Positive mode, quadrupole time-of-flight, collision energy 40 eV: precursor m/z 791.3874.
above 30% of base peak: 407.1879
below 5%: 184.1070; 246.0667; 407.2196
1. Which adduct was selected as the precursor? [2M+Na]+
2. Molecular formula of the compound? C21H28N4OS
3. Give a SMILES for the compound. Cc1ccc(CC2CN(C(=O)NCCc3csc(N4CCCC4)n3)C2)cc1
